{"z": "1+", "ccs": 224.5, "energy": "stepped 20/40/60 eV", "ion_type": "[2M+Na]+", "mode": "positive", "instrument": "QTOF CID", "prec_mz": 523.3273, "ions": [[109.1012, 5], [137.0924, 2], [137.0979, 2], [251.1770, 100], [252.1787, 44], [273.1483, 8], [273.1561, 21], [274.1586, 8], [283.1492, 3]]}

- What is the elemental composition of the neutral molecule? C14H22N2O2
- Structure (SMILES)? CN(C(=O)C1=CCC(C)(C)CC1)C1CCNC1=O
